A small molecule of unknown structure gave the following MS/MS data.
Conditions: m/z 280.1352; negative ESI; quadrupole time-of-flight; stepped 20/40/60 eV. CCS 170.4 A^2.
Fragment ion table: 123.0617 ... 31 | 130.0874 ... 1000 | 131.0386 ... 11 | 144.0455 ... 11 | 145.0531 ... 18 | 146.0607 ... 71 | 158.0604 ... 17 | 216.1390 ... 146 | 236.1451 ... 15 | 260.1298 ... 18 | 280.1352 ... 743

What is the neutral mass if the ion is [M-H]-? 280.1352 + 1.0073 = 281.1425 Da.
17 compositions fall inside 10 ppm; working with C15H20FNO3 (-0.9 ppm; RDBE 6).
Identify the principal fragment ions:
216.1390 C14H18NO-, loss of CHFO2
146.0607 C9H8NO-, loss of C6H11FO2
130.0874 C6H12NO2-, loss of C9H7FO
123.0617 C8H8F-, loss of C7H11NO3
Candidate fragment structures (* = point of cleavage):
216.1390 *c1ccccc1C(C)C(=O)NC(*)C(C)CC
146.0607 *NC(=O)C(C)c1ccccc1*
130.0874 *NC(C(=O)O)C(C)CC
123.0617 *C(C)c1ccccc1F
With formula C15H20FNO3, the structure that explains the spectrum is CCC(C)C(NC(=O)C(C)c1ccccc1F)C(=O)O.
